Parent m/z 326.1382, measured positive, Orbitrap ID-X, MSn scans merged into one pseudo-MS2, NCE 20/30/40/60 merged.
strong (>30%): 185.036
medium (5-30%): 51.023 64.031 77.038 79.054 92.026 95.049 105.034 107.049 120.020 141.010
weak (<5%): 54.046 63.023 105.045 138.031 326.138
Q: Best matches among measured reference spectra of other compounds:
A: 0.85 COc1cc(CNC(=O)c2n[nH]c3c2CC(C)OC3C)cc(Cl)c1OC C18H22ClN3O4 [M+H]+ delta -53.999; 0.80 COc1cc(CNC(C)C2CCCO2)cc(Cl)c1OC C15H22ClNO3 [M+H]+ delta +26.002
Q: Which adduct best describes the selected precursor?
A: [M+H]+
Q: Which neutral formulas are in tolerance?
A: C11H20F5NO4 (-1.0 ppm), C14H20ClN5O2 (+1.1 ppm), C10H18F3N7S (+3.9 ppm), C13H25Cl2N3O2 (-4.5 ppm); 23 CHNOPSFCl formulas within 5 ppm
Q: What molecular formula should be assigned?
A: C14H20ClN5O2
Q: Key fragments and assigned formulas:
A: 185.036 C9H10ClO2+, 141.010 C7H6ClO+, 107.049 C7H7O+, 105.034 C7H5O+, 77.038 C6H5+
Q: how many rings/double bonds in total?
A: 7
Q: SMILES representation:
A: CCCCn1nnnc1NCc1cc(Cl)c(OC)c(OC)c1
